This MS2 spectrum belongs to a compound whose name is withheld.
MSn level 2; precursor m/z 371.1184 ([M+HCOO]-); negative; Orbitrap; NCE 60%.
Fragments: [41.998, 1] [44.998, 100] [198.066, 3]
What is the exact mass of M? 326.1201. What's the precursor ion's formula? C18H19N4O3S-. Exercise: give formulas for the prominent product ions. 198.066 C11H8N3O-. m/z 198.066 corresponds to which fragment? C11H8N3O-. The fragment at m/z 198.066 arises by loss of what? C7H11NO2S. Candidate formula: C17H18N4OS. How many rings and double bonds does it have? 11. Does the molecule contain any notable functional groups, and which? amide, benzene ring, thiophene. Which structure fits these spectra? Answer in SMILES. CCC(C(=O)NCc1cn(-c2cccs2)nn1)c1ccccc1.
